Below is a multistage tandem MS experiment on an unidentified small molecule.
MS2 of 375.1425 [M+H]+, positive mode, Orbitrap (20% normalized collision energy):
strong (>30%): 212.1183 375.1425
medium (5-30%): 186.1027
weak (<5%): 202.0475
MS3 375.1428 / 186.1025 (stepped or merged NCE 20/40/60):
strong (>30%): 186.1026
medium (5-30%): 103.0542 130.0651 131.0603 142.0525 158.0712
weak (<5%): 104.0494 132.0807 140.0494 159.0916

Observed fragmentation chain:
C19H18F3N4O+, minus C8H6F3NO gives C11H12N3+
formula: C19H17F3N4O
smiles: C1(Oc2ccnc(C(F)(F)F)c2)CN(c2nc3c(cc2C#N)CCCC3)C1
